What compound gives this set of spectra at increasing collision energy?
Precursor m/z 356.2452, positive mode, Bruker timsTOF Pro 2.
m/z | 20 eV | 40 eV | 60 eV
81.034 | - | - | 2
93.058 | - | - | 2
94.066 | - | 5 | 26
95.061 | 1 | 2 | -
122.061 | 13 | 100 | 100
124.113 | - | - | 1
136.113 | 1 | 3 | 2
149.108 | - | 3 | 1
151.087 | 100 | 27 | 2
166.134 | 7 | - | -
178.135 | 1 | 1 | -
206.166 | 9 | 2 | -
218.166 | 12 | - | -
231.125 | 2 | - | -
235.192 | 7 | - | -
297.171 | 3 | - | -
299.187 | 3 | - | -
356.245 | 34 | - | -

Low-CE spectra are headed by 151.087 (C8H11N2O+); high-CE spectra are headed by 122.061 (C7H8NO+).
Give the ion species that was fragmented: [M+H]+
Neutral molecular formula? C20H29N5O
Give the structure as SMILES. Cc1ccc(O)c(CNCC2CCCN(C3CC3)C2c2ccnn2C)n1
